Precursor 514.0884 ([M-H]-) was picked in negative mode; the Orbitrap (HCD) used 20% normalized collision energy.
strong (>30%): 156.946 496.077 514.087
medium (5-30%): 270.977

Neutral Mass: 515.0971
Formula: C18H23N5O9P2
Fragments: 496.077 C18H20N5O8P2-, 156.946 CH3O5P2-
Class: Purine ribonucleotides
Smiles: O=P(O)(O)CP(=O)(O)OCC1OC(n2cnc3c(NCc4ccccc4)ncnc32)C(O)C1O
